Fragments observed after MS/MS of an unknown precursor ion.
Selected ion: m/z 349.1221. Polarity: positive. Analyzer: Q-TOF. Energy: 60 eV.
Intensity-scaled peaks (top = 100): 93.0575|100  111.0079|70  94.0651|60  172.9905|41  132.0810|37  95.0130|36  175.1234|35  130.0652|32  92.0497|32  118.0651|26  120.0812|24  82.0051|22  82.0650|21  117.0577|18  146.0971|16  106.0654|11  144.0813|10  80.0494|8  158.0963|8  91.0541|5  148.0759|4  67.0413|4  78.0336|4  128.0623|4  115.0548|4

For [M+H]+ the neutral molecule weighs 349.1221 - 1.0073 = 348.1148.
Elemental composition C17H20N2O4S (+1.3 ppm, RDBE 9), picked from 93 formulas within 10 ppm.
Formulas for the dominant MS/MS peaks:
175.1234 C11H15N2+, loss of C6H6O4S
172.9905 C6H5O4S+, loss of C11H16N2
132.0810 C9H10N+, loss of C8H11NO4S
130.0652 C9H8N+, loss of C8H13NO4S
118.0651 C8H8N+, loss of C9H13NO4S
95.0130 C5H3O2+, loss of C12H18N2O2S
94.0651 C6H8N+, loss of C11H13NO4S
93.0575 C6H7N+, loss of C11H14NO4S
92.0497 C6H6N+, loss of C11H15NO4S
Result: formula C17H20N2O4S, SMILES CS(=O)(=O)c1ccc(C(=O)N2CCC(Cc3cccnc3)CC2)o1
